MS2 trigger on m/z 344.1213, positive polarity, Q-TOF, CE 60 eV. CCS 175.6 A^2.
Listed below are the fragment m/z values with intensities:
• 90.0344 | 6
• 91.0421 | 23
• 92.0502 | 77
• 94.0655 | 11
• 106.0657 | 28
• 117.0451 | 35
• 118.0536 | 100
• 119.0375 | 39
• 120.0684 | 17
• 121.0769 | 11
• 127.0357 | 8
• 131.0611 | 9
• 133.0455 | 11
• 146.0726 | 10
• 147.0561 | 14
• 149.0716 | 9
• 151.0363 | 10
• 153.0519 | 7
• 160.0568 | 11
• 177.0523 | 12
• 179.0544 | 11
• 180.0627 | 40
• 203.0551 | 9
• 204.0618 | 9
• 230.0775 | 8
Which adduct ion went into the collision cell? [M+H]+. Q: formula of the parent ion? C18H16F2N3O2+. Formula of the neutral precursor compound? C18H15F2N3O2. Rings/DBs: 12. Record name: 5-(3,4-difluorophenyl)-1-{imidazo[1,5-a]pyridine-6-carbonyl}pyrrolidin-3-ol. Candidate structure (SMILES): c1(F)ccc(C2CC(O)CN2C(=O)c2ccc3cncn3c2)cc1F.
